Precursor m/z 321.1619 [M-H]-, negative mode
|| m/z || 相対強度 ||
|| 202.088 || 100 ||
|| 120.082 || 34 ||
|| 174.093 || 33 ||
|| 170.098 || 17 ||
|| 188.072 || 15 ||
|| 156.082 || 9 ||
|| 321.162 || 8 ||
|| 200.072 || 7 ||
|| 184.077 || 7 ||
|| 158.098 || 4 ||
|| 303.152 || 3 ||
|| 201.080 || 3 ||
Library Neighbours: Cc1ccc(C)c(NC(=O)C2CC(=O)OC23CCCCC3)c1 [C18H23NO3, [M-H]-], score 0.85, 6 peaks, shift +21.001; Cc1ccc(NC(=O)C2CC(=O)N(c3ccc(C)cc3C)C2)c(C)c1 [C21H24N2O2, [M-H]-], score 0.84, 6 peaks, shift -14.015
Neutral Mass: 322.1681
Formula: C20H22N2O2
Groups: amide, lactam, benzene ring
Smiles: Cc1cccc(C)c1NC(=O)C1CC(=O)N(Cc2ccccc2)C1
Instrument: Orbitrap ID-X
Collision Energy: NCE 45
